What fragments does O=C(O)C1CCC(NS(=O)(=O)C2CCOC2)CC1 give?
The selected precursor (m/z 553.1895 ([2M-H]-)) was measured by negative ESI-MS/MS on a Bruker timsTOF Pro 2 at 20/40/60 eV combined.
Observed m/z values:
> 30 %: [276.0919 [C11H18NO5S-]]
5–30 %: [142.0870 [C7H12NO2-]]
≤ 5 %: [162.0595 [C6H12NO2S-],150.0228 [C4H8NO3S-]]
